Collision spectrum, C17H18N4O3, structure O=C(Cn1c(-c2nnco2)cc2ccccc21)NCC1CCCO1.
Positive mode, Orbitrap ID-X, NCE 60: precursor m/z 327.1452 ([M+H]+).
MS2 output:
198.0660 999
144.0441 268
161.0708 119
116.0492 106
171.0552 93
143.0602 68
128.0492 45
146.0598 39
161.0469 36
115.0539 23
